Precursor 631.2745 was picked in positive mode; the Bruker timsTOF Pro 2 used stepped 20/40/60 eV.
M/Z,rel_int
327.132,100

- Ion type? [2M+Na]+
- Neutral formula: C16H20N2O4
- Peak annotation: 327.132 C16H20N2NaO4+
